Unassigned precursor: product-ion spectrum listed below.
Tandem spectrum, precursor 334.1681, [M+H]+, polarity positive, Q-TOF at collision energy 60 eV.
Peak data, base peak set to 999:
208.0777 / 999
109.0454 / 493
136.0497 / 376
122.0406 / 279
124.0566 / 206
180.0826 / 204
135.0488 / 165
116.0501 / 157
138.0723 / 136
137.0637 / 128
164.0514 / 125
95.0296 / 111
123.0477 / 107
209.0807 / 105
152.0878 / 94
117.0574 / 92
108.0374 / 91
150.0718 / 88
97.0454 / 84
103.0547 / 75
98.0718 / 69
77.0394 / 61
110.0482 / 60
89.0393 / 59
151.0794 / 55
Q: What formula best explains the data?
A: C16H20FN5O2
Q: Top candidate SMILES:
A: C1COCCN1c1ccc(C(=O)NCc2nnc(C)n2C)cc1F
